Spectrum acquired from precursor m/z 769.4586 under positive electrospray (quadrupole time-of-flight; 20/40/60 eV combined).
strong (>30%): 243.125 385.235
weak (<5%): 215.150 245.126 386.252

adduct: [2M+H]+
formula: C20H28N6O2
precursor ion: C40H57N12O4+
fragments: 385.235 C20H29N6O2+; 243.125 C13H15N4O+
rdbe: 10
smiles: Cc1cc(C)nc(-n2cc(C(=O)N3CCC(CC(N)=O)CC3)c(C(C)C)n2)n1
